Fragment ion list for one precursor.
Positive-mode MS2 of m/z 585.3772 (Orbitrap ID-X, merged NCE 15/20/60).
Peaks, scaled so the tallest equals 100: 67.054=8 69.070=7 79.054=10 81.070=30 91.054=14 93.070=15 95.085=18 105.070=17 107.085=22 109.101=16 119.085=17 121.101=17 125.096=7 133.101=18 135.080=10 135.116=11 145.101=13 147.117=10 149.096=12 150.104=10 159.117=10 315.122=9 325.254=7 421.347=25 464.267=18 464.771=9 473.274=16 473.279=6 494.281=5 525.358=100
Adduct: [M+H-2H2O]+
Formula: C35H56O9
Smiles: C=C(C)C(O)CCC(C)(O)C1(O)CCC2(C)C1C(OC(C)=O)CC1C3(C)CCC(OC(=O)CC(=O)O)C(C)(C)C3CCC12C
Reported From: Betula pendula
